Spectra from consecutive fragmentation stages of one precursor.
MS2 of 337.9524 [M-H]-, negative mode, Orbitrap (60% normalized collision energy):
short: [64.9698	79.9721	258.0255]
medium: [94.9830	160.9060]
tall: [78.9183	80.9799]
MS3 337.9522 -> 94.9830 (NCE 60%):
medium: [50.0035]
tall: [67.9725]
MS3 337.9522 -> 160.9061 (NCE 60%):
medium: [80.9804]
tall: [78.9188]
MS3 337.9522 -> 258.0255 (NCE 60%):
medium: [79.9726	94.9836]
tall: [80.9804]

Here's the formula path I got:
C10H13BrNO3S2- -(C6H12BrO3S)-> C4HNS-
C10H13BrNO3S2- -(C6H11NO3S)-> C4H2BrS-
C10H13BrNO3S2- -(BrH)-> C10H12NO3S2-
Formula	C10H14BrNO3S2
Smiles	O=S(=O)(NCC1CCOCC1)c1ccc(Br)s1
